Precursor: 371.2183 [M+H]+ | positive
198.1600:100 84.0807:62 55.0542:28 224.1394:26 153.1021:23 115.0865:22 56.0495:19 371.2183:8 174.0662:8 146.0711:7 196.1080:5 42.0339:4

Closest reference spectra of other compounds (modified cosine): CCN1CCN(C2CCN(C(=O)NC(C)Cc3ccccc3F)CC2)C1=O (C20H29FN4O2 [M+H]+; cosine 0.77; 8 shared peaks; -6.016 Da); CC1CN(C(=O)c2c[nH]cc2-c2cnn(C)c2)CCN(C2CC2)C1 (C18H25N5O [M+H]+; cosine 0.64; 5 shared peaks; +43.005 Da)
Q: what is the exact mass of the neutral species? 370.2117
Which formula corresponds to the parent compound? C19H26N6O2
Peak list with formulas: 224.1394 C11H18N3O2+, 198.1600 C10H20N3O+, 153.1021 C8H13N2O+, 84.0807 C5H10N+, 55.0542 C4H7+
Which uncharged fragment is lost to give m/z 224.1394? C8H9N3
Canonical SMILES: CCN1CCN(C2CCN(C(=O)Nc3ccc(C)c4cn[nH]c34)CC2)C1=O
MS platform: Orbitrap ID-X, MSn scans merged into one pseudo-MS2
Which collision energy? stepped or merged NCE 15/20/40/60
